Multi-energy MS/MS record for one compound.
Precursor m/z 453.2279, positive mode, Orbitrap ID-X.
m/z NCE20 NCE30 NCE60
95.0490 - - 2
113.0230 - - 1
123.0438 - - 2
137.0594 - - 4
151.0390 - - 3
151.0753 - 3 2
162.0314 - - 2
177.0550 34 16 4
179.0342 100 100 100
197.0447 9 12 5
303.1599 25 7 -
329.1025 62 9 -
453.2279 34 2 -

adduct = [M+H]+
fragments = 329.1025 C18H17O6+, 303.1599 C18H23O4+, 179.0342 C9H7O4+, 177.0550 C10H9O3+
formula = C27H32O6
class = Flavans
np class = Shikimates and Phenylpropanoids > Flavonoids
name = (2S)-2'-methoxykurarinone
smiles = C=C(C)C(CC=C(C)C)Cc1c(O)cc(OC)c2c1OC(c1ccc(O)cc1OC)CC2=O
